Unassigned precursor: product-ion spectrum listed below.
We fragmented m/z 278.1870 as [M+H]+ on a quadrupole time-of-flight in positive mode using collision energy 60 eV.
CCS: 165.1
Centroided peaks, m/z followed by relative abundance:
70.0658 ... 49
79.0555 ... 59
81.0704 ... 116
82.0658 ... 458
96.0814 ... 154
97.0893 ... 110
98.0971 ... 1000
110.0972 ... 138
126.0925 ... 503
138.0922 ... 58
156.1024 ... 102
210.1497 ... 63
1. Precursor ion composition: C15H24N3O2+
2. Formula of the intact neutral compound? C15H23N3O2
3. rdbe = 6
4. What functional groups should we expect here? amide, piperidine, pyrazole
5. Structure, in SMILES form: C=CCCOCC(=O)N1CCCCC1Cn1cccn1
